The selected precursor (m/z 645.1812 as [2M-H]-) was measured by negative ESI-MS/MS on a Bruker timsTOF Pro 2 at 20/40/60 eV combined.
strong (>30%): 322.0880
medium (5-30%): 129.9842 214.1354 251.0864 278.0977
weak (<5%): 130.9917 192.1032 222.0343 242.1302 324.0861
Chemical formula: C14H17N3O4S. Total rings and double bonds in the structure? 8. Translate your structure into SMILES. O=C(O)c1ccccc1N(CCCC)S(=O)(=O)c1cn[nH]c1.
